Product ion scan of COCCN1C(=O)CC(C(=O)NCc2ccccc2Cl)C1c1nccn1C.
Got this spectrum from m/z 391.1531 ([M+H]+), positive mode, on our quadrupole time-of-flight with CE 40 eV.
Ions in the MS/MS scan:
(83.061,46) [C4H7N2+]
(110.061,73) [C6H8NO+]
(119.061,17) [C7H7N2+]
(121.077,56) [C7H9N2+]
(125.016,58) [C7H6Cl+]
(136.088,21)
(142.087,38) [C7H12NO2+]
(147.056,16) [C8H7N2O+]
(149.072,100) [C8H9N2O+]
(168.114,31) [C8H14N3O+]
(175.051,24) [C9H7N2O2+]
(190.098,33) [C10H12N3O+]
(191.070,14)
(192.114,59) [C10H14N3O+]
(218.093,16) [C11H12N3O2+]
(222.124,17) [C11H16N3O2+]
(224.140,36) [C11H18N3O2+]
(250.119,28) [C12H16N3O3+]
(316.086,30) [C16H15ClN3O2+]
(359.129,74) [C18H20ClN4O2+]
